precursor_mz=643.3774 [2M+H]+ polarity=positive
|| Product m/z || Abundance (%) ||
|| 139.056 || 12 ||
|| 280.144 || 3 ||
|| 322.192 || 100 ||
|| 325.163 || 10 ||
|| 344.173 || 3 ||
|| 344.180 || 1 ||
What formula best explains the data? C17H24FN3O2
Annotated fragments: 322.192 C17H25FN3O2+, 139.056 C8H8FO+
Top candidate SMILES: COc1cccc(CN2CCC3C(C2)NC(=O)N3C(C)C)c1F
Compound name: (3aR,7aS)-5-[(2-fluoro-3-methoxyphenyl)methyl]-1-(propan-2-yl)-octahydro-1H-imidazo[4,5-c]pyridin-2-one
Instrument: Bruker timsTOF Pro 2
Which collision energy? stepped 20/40/60 eV
Collision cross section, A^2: 239.8
